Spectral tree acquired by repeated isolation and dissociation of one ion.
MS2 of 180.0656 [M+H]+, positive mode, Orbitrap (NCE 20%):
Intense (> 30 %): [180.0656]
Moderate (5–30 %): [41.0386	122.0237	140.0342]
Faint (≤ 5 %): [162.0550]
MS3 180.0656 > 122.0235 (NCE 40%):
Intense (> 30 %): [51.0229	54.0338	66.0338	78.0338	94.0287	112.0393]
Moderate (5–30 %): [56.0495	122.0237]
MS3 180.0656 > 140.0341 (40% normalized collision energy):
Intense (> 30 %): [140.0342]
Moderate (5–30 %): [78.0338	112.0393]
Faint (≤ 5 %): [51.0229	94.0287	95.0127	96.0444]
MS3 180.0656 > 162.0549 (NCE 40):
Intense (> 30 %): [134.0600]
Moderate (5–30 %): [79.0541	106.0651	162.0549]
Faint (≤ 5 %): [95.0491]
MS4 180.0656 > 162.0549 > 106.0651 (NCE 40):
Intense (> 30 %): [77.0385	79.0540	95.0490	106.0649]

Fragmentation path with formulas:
C9H10NO3+ -(C3H6O)-> C6H4NO2+
C9H10NO3+ -(C3H4)-> C6H6NO3+
C9H10NO3+ -(H2O)-> C9H8NO2+ -(C2O2)-> C7H8N+
1. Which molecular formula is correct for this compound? C9H9NO3
2. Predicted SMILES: O=C(O)c1ccc(=O)n(C2CC2)c1
